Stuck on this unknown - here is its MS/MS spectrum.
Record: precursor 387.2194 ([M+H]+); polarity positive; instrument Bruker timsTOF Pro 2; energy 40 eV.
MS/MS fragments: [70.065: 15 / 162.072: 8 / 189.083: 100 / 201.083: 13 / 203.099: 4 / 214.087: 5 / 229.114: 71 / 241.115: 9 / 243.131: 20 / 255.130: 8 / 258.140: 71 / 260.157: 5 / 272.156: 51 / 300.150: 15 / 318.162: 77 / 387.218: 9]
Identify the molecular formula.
C21H27FN4O2
Molecular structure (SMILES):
CC1(C)Cc2c(cnn2-c2ccc(F)cc2)CN(C(=O)COC2(C)CNC2)C1
